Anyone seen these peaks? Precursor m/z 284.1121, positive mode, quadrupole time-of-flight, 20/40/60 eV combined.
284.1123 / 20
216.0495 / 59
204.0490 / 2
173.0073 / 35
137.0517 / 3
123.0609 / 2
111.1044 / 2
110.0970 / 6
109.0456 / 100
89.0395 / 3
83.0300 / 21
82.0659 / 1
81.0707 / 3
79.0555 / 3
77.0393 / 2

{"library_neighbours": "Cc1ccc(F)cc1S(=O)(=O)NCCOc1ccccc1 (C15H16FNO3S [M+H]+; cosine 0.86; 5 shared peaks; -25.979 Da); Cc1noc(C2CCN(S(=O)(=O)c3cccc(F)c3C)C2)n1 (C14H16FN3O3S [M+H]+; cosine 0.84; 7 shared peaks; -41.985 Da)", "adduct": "[M+H-H2O]+", "formula": "C14H20FNO3S", "fragments": "216.0495 C9H11FNO2S+, 173.0073 C7H6FO2S+, 110.0970 C7H12N+, 109.0456 C7H6F+", "diagnostic_ions": "109.0456 = fluorobenzyl", "groups": "alcohol; sulfonamide; benzene ring; aryl fluoride", "smiles": "Cc1c(F)cccc1S(=O)(=O)N(C)CC1(O)CCCC1"}
